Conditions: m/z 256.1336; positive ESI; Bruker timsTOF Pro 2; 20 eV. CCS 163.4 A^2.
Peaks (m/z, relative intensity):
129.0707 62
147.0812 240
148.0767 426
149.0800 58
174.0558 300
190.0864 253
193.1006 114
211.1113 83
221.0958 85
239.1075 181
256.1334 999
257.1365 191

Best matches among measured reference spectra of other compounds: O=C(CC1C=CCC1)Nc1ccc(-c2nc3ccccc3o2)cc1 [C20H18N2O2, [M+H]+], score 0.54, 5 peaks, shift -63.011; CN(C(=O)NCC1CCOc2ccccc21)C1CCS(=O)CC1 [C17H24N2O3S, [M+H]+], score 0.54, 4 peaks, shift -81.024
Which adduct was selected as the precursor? [M+H-H2O]+
Anyone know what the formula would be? C16H19NO3
Peak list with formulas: 239.1075 C16H15O2+; 211.1113 C15H15O+; 190.0864 C11H12NO2+; 174.0558 C10H8NO2+; 148.0767 C9H10NO+
Compound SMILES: O=C(O)c1cccc(CCNC(=O)C2CC2C2CC2)c1
Name: 3-[2-({[1,1'-bi(cyclopropane)]-2-yl}formamido)ethyl]benzoic acid
